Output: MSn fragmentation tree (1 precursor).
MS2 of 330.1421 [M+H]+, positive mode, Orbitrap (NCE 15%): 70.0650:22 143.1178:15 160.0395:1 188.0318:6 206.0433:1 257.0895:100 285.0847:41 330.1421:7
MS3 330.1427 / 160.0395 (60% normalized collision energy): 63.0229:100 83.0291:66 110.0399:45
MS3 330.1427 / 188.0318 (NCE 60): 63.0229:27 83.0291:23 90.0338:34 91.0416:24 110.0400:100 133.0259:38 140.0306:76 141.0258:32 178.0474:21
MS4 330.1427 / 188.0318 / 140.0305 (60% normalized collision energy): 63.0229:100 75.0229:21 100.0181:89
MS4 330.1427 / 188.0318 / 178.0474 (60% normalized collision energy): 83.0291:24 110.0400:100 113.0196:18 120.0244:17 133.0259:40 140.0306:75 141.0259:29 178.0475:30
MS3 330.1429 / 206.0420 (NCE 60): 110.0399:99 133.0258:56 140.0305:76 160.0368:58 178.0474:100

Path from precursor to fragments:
C15H19F3N3O2+, minus C7H14N2O gives C8H5F3NO+, minus CHFO gives C7H4F2N+
formula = C15H18F3N3O2
smiles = CN(C)C(=O)C1CCCN1C(=O)Cc1cccc(C(F)(F)F)n1
